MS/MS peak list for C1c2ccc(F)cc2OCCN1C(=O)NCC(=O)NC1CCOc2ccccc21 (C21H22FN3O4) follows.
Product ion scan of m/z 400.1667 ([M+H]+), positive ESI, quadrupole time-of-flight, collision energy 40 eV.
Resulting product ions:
103.0552   2, 105.0704   36, 133.0654   100, 151.0560   9, 180.0820   4, 194.0618   39, 223.0882   3
CCS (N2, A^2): 196.8
